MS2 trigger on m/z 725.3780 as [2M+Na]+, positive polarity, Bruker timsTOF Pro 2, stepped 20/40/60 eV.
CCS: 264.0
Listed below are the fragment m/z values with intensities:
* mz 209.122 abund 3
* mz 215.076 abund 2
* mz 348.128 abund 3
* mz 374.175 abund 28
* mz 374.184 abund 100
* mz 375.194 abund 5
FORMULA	C21H25N3O2
PRECURSOR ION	C42H50N6NaO4+
FRAGMENTS	374.184 C21H25N3NaO2+
